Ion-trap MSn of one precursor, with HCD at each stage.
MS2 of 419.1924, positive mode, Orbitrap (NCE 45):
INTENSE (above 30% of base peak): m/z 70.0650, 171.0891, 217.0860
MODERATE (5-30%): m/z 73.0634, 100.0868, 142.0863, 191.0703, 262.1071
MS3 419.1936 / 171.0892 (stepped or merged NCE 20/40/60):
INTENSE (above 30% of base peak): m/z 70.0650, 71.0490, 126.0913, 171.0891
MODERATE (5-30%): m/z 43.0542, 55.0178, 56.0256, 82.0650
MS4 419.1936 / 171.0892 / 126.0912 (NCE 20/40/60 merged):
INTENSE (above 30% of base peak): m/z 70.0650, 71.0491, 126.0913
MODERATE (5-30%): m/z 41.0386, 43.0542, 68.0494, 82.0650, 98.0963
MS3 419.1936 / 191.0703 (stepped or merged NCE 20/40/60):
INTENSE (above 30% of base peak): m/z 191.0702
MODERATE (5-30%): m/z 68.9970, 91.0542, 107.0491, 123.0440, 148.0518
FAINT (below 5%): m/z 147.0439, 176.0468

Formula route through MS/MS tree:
C20H27N4O6+, minus C12H14N3O3 gives C8H13NO3+, minus CHO2 gives C7H12NO+
C20H27N4O6+, minus C9H16N4O3 gives C11H11O3+
Q: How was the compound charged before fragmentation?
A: [M+H]+
Q: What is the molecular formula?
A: C20H26N4O6
Q: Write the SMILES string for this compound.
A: CCc1cc(=O)oc2cc(OC(C)C(=O)NC(CCCN=C(N)N)C(=O)O)ccc12
Q: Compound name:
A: EiM08-08824
